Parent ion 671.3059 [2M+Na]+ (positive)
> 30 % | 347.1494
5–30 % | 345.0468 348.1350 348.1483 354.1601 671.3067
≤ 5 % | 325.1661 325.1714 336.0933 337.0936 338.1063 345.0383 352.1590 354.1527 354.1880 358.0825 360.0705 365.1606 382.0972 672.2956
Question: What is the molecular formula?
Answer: C18H20N4O2
Question: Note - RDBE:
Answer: 11
Question: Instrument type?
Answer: Bruker timsTOF Pro 2
Question: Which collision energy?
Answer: 20 eV
Question: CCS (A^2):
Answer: 244.0
